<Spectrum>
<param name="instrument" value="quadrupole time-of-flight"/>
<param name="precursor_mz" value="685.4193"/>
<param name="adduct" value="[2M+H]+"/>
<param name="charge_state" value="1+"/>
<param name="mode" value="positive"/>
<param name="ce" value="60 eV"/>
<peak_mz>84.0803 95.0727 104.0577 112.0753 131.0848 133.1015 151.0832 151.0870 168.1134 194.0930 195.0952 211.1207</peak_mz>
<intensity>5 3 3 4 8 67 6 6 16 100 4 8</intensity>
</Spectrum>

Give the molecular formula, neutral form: C19H26N4O2
Please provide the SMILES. C(C)(NC(=O)N1CCC(c2nc(C)no2)CC1)c1cc(C)cc(C)c1
Name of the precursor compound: N-[1-(3,5-dimethylphenyl)ethyl]-4-(3-methyl-1,2,4-oxadiazol-5-yl)piperidine-1-carboxamide
